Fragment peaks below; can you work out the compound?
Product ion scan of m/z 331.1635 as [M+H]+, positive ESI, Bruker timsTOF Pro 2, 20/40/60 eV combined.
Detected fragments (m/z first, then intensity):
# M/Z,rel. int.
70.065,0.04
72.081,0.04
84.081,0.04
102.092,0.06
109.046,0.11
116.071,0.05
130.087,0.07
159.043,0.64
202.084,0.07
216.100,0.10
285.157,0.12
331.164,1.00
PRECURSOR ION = C16H22F3N2O2+
NEUTRAL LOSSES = CH2O2 (formic acid (or H2O + CO)) to 285.157
FORMULA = C16H21F3N2O2
GROUPS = carboxylic acid; tertiary amine; benzene ring; trifluoromethyl
SMILES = CC(C(=O)O)N1CCCN(Cc2ccc(C(F)(F)F)cc2)CC1
